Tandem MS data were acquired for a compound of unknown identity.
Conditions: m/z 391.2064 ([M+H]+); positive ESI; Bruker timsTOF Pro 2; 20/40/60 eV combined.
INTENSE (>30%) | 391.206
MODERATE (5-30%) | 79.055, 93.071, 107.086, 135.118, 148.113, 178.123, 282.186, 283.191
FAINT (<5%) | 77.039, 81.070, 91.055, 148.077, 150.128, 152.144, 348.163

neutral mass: 390.1977
fragments: 178.123 C11H16NO+; 148.113 C10H14N+; 135.118 C10H15+
formula: C21H30N2O3S
rdbe: 8
smiles: CC(C(=O)N1CC2CC3CC(C2)CC1C3)c1ccc(S(=O)(=O)N(C)C)cc1
